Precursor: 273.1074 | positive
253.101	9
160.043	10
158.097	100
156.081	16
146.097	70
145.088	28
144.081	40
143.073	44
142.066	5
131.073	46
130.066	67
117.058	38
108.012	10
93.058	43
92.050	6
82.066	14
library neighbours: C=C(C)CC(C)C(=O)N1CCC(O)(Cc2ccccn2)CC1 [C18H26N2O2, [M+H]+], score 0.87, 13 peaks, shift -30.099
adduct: [M+H]+
neutral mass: 272.0995
candidate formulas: C20H13F (0.0 ppm), C13H21O2PS (+0.5 ppm), C12H17FN2O2S (+2.4 ppm), C12H20N2OS2 (-5.8 ppm), C10H21ClO6 (-9.3 ppm); 28 CHNOPSFCl formulas within 10 ppm
formula: C12H17FN2O2S
fragments: 146.097 C10H12N+, 131.073 C9H9N+, 130.066 C9H8N+
smiles: CS(=O)(=O)N1CCC(F)(Cc2ccccn2)CC1
instrument: Bruker timsTOF Pro 2
collision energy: 40 eV
ccs: 151.7
